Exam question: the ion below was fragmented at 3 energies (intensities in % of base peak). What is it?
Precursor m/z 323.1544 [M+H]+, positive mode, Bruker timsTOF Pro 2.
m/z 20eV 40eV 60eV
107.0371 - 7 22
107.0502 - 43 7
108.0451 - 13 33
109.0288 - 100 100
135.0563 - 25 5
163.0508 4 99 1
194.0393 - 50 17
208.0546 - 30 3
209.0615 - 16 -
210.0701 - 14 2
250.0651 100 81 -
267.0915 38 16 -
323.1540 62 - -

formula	C15H22N4O2S
smiles	CCn1c(SCC(=O)NC(C)(C)C)nnc1-c1ccoc1C
